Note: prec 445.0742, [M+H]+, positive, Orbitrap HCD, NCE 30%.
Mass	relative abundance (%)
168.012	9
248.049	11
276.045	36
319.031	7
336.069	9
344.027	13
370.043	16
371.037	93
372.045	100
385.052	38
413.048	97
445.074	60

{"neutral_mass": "444.0659", "neutral_losses": "CH4O (methanol) to 413.048, C3H6O2 (C3H6O2 (methyl acetate or propionic acid)) to 371.037", "formula": "C20H17ClN4O4S", "rdbe": "14", "groups": "carboxylic acid, ester, methoxy, benzene ring, thiophene, aryl chloride", "name": "PROTAC BET-binding moiety 2", "smiles": "COC(=O)CC1N=C(c2ccc(Cl)cc2)c2c(sc(C(=O)O)c2C)-n2c(C)nnc21"}
